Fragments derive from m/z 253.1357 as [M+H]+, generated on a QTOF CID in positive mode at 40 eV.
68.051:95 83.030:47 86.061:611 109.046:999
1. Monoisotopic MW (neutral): 252.1274
2. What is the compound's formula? C13H17FN2O2
3. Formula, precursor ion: C13H18FN2O2+
4. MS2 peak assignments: 109.046 C7H6F+, 86.061 C4H8NO+, 68.051 C4H6N+
5. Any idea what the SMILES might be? CN(Cc1ccc(F)cc1)C(=O)C1CC(O)CN1
